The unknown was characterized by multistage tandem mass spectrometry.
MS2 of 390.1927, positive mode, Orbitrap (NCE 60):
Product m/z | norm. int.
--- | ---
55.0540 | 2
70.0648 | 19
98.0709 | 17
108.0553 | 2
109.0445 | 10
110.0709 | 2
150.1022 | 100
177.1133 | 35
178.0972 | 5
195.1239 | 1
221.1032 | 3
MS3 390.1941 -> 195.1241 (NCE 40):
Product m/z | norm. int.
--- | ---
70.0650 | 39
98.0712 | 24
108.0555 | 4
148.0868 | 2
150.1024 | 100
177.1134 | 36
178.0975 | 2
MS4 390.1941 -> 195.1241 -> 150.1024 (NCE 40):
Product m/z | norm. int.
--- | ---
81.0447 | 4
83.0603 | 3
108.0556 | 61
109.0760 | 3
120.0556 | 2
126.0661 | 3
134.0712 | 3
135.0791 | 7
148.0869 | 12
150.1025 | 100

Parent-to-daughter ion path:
C19H25FN5O3+ -(C10H10FNO2)-> C9H15N4O+ -(CH3NO)-> C8H12N3+
Name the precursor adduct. [M+H]+
Which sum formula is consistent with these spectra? C19H24FN5O3
Write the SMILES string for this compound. Cn1ccc(N2CCCC(NC(=O)NC(CO)Cc3ccc(F)cc3)C2=O)n1
